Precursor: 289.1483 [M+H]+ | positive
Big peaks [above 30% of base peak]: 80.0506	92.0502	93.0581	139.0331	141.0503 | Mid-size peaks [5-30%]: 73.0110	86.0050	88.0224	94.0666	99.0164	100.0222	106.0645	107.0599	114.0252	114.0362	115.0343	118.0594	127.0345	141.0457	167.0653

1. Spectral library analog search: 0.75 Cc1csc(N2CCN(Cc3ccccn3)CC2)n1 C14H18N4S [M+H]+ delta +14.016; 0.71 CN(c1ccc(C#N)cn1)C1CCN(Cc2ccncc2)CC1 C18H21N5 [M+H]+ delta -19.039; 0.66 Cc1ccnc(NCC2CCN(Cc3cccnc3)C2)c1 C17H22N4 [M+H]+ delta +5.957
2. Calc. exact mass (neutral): 288.1409
3. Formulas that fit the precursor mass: C15H20N4S (+0.5 ppm), C14H25ClN2S (-5.8 ppm), C7H19ClF2N8 (+7.3 ppm), C9H22F2N4O2S (-7.4 ppm); 20 CHNOPSFCl formulas within 10 ppm
4. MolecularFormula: C15H20N4S
5. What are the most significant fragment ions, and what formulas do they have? 141.0503 C6H9N2S+; 139.0331 C6H7N2S+; 115.0343 C4H7N2S+; 114.0252 C4H6N2S+; 100.0222 C4H6NS+; 93.0581 C6H7N+; 92.0502 C6H6N+; 80.0506 C5H6N+
6. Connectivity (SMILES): Cc1csc(N2CCN(Cc3ccccn3)CC2C)n1
7. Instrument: Bruker timsTOF Pro 2
8. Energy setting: 60 eV
9. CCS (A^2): 168.1
